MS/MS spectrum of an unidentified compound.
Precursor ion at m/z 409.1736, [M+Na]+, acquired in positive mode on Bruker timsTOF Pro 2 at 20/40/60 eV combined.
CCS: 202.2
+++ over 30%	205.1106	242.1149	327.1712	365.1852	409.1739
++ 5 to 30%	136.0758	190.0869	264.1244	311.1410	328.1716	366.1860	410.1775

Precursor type [M+Na]+; M(neutral) = 409.1736 - 22.9892 = 386.1844 Da.
The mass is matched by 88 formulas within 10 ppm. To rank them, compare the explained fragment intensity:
C21H26N2O5 +0.5 ppm, 96%
C16H27ClN6O3 +2.8 ppm, 96%
C15H27N6O4P +3.2 ppm, 96%
Equal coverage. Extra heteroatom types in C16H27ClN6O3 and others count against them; C21H26N2O5 stands (+0.5 ppm, RDBE 10).
Fragment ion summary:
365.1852 C20H26N2NaO3+, loss of carbon dioxide (CO2)
327.1712 C19H23N2O3+, loss of C2H3NaO2
264.1244 C14H18NO4+, loss of C7H8NNaO
242.1149 C13H17NNaO2+, loss of C8H9NO3
205.1106 C12H15NO2+, loss of C9H11NNaO3
190.0869 C11H12NO2+, loss of C10H14NNaO3
136.0758 C8H10NO+, loss of C13H16NNaO4
Give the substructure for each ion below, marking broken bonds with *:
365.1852 *CC1c2cc(OC)c(OC)cc2CCN1Cc1noc2c1CCCC2
327.1712 *C1c2cc(OC)c(OC)cc2CCN1Cc1noc2c1CCCC2
264.1244 *CN1CCc2cc(OC)c(OC)cc2C1CC(=O)O
242.1149 *CC1c2cc(OC)c(OC)cc2CCN1C*
The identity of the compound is COc1cc2c(cc1OC)C(CC(=O)O)N(Cc1noc3c1CCCC3)CC2, formula C21H26N2O5.
